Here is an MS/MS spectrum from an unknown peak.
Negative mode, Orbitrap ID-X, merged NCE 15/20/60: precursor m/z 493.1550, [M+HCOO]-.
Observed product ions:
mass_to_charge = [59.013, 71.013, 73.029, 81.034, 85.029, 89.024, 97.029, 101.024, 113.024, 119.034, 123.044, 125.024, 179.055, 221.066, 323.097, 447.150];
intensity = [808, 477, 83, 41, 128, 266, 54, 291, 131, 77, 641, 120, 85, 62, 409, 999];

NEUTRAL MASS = 448.1581
PRECURSOR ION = C20H29O14-
FRAGMENTS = 447.150 C19H27O12-; 323.097 C12H19O10-; 123.044 C7H7O2-; 113.024 C5H5O3-; 101.024 C4H5O3-; 89.024 C3H5O3-; 71.013 C3H3O2-; 59.013 C2H3O2-
NEUTRAL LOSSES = CH2O2 (formic acid from the adduct) to 447.150
DIAGNOSTIC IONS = 113.024 = hexuronic-acid or hexose ring fragment; 59.013 = acetate or sugar cross-ring ion
FORMULA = C19H28O12
RDBE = 6
CLASS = Organooxygen compounds
GROUPS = phenol; alcohol; glycoside; benzene ring
NAME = Orcinol gentiobioside
SMILES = C1(OCC2OC(Oc3cc(C)cc(O)c3)C(O)C(O)C2O)OC(CO)C(O)C(O)C1O
